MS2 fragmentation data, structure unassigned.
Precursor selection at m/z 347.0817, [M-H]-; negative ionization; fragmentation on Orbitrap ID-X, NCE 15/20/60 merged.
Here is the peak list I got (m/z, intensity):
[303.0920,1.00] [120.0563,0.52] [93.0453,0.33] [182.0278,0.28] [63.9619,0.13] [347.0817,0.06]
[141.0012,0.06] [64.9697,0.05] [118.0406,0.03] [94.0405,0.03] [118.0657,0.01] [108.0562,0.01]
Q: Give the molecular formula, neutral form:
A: C15H16N4O4S
Q: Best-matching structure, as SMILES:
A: O=C(O)c1ccccc1S(=O)(=O)N1CCN(c2cnccn2)CC1
